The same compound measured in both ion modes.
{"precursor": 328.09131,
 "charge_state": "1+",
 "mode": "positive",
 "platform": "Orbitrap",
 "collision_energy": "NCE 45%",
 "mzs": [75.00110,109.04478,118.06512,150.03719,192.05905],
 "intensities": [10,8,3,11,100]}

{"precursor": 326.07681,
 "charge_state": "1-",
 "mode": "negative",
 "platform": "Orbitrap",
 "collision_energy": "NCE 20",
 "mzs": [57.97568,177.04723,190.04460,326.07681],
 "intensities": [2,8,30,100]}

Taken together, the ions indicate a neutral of 327.0840 from 328.09131 as [M+H]+; 327.0841 from 326.07681 as [M-H]-.
Which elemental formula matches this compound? C17H14FN3OS. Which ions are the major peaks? from the [M+H]+ precursor, 192.05905 C9H10N3S+, 109.04478 C7H6F+. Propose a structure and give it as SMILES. Cc1ccccc1-c1nnc(NC(=O)Cc2ccc(F)cc2)s1.
